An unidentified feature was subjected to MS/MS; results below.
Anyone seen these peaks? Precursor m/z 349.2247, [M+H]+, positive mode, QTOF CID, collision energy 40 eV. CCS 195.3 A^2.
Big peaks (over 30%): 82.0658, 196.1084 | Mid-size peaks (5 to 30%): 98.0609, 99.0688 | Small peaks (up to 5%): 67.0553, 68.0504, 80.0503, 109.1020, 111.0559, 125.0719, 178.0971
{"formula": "C18H28N4O3", "smiles": "Cn1cc(OC2CN(CC(=O)NCCC3=CCCCC3)CC2O)cn1"}
